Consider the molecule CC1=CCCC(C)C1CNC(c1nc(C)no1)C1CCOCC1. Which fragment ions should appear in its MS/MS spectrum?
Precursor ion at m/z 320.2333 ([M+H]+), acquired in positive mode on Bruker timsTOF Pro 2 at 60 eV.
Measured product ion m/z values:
s, over 30% at m/z 128.108 [C7H14NO+], 97.065 [C6H9O+], 81.070 [C6H9+], 79.055 [C6H7+].
m, 5 to 30% at m/z 123.117 [C9H15+], 110.097 [C7H12N+], 108.081 [C7H10N+], 99.081 [C6H11O+], 95.086 [C7H11+], 93.071 [C7H9+], 82.066 [C5H8N+], 77.039 [C6H5+], 69.071 [C5H9+], 67.055 [C5H7+].
w, up to 5% at m/z 105.070 [C8H9+], 95.073 [C6H9N+], 94.065 [C6H8N+], 91.055 [C7H7+].
